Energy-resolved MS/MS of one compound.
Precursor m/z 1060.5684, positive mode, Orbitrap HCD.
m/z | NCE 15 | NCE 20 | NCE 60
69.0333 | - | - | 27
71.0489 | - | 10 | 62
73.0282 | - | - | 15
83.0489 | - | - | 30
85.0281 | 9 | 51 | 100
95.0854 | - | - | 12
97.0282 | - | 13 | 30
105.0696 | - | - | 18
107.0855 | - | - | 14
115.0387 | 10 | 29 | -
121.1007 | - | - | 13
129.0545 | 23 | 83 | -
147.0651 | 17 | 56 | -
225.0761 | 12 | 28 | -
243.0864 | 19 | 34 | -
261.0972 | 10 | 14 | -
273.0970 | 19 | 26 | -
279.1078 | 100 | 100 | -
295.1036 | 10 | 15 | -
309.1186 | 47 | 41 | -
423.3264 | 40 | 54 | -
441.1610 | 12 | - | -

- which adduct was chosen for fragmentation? [M+NH4]+
- Note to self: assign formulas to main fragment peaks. 441.1610 C17H29O13+; 309.1186 C12H21O9+; 147.0651 C6H11O4+; 129.0545 C6H9O3+; 115.0387 C5H7O3+; 97.0282 C5H5O2+; 85.0281 C4H5O2+; 83.0489 C5H7O+
- Which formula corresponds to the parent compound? C52H82O21
- Natural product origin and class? Terpenoids; Triterpenoids; Oleanane triterpenoids
- Please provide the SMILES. C=C1CCC2(C(=O)OC3OC(CO)C(O)C(O)C3O)CCC3(C)C(=CCC4C5(C)CCC(OC6OC(CO)C(OC7OC(C)C(O)C(O)C7O)C(OC7OCC(O)C(O)C7O)C6O)C(C)(C)C5CCC43C)C2C1
